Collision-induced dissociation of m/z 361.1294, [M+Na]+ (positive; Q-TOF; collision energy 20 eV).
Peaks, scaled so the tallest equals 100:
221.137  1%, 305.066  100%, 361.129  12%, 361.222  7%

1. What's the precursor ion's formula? C17H23ClN2NaO3+
2. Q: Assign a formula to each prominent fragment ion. 305.066 C13H15ClN2NaO3+
3. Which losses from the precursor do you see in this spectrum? C4H8 (butene) to 305.066
4. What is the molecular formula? C17H23ClN2O3
5. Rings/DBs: 7
6. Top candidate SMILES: O=C(OC(C)(C)C)C1CC2CCC1N2C(=O)c1cc(Cl)cn1C
7. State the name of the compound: tert-butyl 7-(4-chloro-1-methyl-1H-pyrrole-2-carbonyl)-7-azabicyclo[2.2.1]heptane-2-carboxylate
